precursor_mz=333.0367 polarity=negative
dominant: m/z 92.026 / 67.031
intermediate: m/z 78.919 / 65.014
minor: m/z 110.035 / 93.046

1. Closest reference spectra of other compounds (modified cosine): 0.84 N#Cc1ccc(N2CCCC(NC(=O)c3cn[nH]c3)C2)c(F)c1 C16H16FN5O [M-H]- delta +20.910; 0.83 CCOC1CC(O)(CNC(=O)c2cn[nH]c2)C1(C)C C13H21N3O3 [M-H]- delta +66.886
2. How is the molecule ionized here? [M-H]-
3. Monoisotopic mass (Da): 334.0429
4. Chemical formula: C14H15BrN4O
5. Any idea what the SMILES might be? O=C(NC1CCN(c2ccccc2Br)C1)c1cn[nH]c1
6. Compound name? N-[1-(2-bromophenyl)pyrrolidin-3-yl]-1H-pyrazole-4-carboxamide
7. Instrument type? Bruker timsTOF Pro 2
8. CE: 60 eV
9. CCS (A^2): 177.7
